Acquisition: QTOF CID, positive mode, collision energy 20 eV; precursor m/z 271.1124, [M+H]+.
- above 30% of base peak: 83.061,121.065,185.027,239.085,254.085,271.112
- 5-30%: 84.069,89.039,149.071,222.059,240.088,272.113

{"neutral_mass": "270.1038", "precursor_ion": "C12H19N2O3S+", "fragments": "254.085 C12H16NO3S+; 239.085 C11H15N2O2S+; 222.059 C11H12NO2S+; 185.027 C8H9O3S+; 121.065 C8H9O+; 89.039 C7H5+; 84.069 C4H8N2+; 83.061 C4H7N2+", "neutral_losses": "H3N (ammonia) to 254.085, CH4O (methanol) to 239.085", "formula": "C12H18N2O3S", "rdbe": "5", "groups": "methoxy, primary amine, sulfonamide, benzene ring, pyrrolidine", "smiles": "COCc1cccc(S(=O)(=O)N2CCC(N)C2)c1"}
